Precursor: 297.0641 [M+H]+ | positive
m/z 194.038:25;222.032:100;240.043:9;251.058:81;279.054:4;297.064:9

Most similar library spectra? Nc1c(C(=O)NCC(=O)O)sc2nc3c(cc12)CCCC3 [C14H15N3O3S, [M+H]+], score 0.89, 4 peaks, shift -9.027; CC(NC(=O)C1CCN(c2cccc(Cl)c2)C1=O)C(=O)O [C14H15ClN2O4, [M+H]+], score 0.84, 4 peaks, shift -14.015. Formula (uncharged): C13H13ClN2O4. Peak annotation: 279.054 C13H12ClN2O3+; 251.058 C12H12ClN2O2+; 222.032 C11H9ClNO2+; 194.038 C10H9ClNO+. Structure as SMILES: Clc1cccc(N2CCC(C(=O)NCC(=O)O)C2=O)c1. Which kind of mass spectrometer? Bruker timsTOF Pro 2. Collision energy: 20 eV. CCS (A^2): 167.3.
